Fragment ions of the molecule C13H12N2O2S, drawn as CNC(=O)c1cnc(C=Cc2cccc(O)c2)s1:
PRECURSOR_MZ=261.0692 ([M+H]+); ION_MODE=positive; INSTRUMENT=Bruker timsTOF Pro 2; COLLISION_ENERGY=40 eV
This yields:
-----
86.0062, 48
91.0549, 68
98.0066, 41
119.0501, 23
131.0498, 32
144.0578, 29
146.0613, 15
163.0221, 16
170.0604, 20
171.0668, 21
174.0373, 23
176.0537, 51
186.0386, 39
189.0249, 94
202.0317, 36
204.0483, 100
-----
CCS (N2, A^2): 164.1
